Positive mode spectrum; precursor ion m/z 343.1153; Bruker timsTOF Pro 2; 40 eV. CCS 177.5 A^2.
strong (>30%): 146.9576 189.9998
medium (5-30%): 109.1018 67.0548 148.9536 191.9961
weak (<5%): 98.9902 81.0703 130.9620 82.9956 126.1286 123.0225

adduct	[M+H]+
formula	C15H22N2O3S2
smiles	CC(NS(=O)(=O)c1cccs1)C(=O)NCCC1=CCCCC1
